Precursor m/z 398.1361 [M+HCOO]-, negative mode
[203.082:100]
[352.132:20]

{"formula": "C19H19N3O4", "precursor_ion": "C20H20N3O6-", "fragments": "352.132 C19H18N3O4-, 203.082 C11H11N2O2-", "smiles": "CC(NC(=O)C1CC(=O)N(c2ccc3c(c2)OCO3)C1)c1ccccn1", "name": "1-(1,3-dioxaindan-5-yl)-5-oxo-N-[1-(pyridin-2-yl)ethyl]pyrrolidine-3-carboxamide", "instrument": "Bruker timsTOF Pro 2", "collision_energy": "20 eV", "ccs": "200.8"}
